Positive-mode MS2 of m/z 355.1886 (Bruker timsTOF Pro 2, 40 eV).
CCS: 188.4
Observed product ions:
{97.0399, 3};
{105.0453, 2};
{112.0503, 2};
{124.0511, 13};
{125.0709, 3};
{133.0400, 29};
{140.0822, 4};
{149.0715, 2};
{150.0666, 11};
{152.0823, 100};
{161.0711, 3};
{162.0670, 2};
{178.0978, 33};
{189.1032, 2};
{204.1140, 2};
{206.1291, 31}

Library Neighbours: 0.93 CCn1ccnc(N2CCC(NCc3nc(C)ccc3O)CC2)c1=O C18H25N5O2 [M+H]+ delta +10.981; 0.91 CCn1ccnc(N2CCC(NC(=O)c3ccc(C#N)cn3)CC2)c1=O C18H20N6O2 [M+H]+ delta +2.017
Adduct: [M+H]+
Formula: C18H22N6O2
Fragments: 206.1291 C11H16N3O+; 178.0978 C9H12N3O+; 152.0823 C7H10N3O+
Smiles: CCn1ccnc(N2CCC(NC(=O)c3cc(C#N)cn3C)CC2)c1=O
